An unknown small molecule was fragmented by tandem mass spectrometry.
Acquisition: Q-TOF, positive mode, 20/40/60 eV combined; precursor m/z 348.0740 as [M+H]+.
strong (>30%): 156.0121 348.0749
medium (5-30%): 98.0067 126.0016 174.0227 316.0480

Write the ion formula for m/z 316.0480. C11H9F3N5OS+. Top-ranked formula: C12H12F3N5O2S. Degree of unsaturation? 8. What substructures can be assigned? amide, methoxy, thiazole, trifluoromethyl. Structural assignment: COCc1nc(C(=O)N2CCn3c(nnc3C(F)(F)F)C2)cs1.
